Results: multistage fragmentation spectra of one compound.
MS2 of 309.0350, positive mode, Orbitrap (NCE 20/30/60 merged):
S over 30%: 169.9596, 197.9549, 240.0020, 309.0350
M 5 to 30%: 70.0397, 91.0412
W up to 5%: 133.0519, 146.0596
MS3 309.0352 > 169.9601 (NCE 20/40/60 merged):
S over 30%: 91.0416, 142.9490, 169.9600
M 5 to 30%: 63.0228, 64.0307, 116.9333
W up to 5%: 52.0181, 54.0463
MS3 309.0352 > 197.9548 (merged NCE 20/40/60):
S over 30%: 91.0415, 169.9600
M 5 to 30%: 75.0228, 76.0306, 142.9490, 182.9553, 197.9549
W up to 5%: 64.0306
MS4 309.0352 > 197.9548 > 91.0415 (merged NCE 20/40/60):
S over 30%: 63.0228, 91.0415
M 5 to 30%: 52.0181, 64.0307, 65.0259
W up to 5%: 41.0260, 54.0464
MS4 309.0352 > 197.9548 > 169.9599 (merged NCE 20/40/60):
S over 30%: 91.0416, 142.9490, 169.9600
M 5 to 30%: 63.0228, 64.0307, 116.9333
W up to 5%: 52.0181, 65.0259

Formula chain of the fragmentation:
C12H14BrN4O+ -(C6H9N3O)-> C6H5BrN+
C12H14BrN4O+ -(C5H9N3)-> C7H5BrNO+ -(CBrO)-> C6H5N+
C12H14BrN4O+ -(C5H9N3)-> C7H5BrNO+ -(CO)-> C6H5BrN+
Fragmented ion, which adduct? [M+H]+
Which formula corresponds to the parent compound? C12H13BrN4O
Give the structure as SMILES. CC(Cn1cncn1)C(=O)Nc1ccc(Br)cc1
